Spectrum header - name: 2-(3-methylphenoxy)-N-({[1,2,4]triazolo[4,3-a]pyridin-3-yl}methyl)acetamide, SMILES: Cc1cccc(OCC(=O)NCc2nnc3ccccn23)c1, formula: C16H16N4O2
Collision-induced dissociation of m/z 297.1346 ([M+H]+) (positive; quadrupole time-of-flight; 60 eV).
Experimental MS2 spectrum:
93.0455 999
120.0566 936
133.0644 872
78.0342 610
147.0673 508
132.0567 375
91.0550 289
160.0513 228
77.0392 80
66.0343 50
105.0450 42
67.0418 25
103.0423 25
95.0608 24
104.0509 20
